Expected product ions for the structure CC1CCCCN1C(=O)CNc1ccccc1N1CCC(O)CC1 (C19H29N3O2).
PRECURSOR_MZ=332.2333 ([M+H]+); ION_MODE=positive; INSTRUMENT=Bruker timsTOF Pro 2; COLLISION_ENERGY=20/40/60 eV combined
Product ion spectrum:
332.2354 (999, C19H30N3O2+), 187.1238 (249, C12H15N2+), 161.1081 (241, C10H13N2+), 205.1344 (230, C12H17N2O+), 133.0769 (204, C8H9N2+), 119.0612 (122, C7H7N2+), 120.0690 (61, C7H8N2+), 146.0848 (46, C9H10N2+), 147.0919 (38, C9H11N2+), 149.1080 (32, C9H13N2+), 121.0766 (30, C7H9N2+), 145.0771 (30, C9H9N2+), 131.0612 (23, C8H7N2+), 185.1082 (23, C12H13N2+), 92.0501 (21, C6H6N+)
CCS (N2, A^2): 180.5
